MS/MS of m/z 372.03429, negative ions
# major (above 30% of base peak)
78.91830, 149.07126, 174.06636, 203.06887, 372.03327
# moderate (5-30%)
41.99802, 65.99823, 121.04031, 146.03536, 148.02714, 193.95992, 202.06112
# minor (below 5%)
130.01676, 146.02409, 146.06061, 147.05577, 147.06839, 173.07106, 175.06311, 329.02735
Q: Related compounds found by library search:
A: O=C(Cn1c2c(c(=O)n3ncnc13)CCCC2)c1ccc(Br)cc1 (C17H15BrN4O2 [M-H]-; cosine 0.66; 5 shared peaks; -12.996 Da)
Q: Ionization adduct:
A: [M-H]-
Q: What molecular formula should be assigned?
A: C17H16BrN3O2
Q: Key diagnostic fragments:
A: 78.91830 = bromide; 41.99802 = cyanate
Q: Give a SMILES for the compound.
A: O=c1[nH]n2c(=O)c3c([nH]c2c1Cc1cccc(Br)c1)CCCC3
Q: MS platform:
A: Orbitrap ID-X, MSn scans merged into one pseudo-MS2
Q: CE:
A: NCE 20/40/45/60 merged
